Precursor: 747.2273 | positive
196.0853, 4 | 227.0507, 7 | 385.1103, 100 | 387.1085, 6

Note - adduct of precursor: [2M+Na]+. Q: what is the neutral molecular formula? C20H18N4OS. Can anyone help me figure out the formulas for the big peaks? 385.1103 C20H18N4NaOS+; 196.0853 C10H11N3Na+. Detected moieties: thioether; benzene ring. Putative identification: 4-benzyl-3-methyl-5-{[(5-phenyl-1,3-oxazol-2-yl)methyl]sulfanyl}-4H-1,2,4-triazole. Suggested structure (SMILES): Cc1nnc(SCc2ncc(-c3ccccc3)o2)n1Cc1ccccc1. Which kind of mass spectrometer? Bruker timsTOF Pro 2. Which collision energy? 20/40/60 eV combined. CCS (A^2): 275.1.
